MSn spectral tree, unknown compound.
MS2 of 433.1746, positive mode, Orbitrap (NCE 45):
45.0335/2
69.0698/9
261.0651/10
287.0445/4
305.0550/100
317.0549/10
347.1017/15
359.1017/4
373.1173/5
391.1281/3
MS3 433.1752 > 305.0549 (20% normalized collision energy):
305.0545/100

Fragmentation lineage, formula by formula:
C20H26ClN6O3+ -(C8H16O)-> C12H10ClN6O2+
1. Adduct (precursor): [M+H]+
2. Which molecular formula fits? C20H25ClN6O3
3. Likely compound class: Purines and purine derivatives
4. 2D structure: CC(C)C(CO)Nc1nc(Nc2ccc(C(=O)O)c(Cl)c2)c2ncn(C(C)C)c2n1
5. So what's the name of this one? Purvalanol B
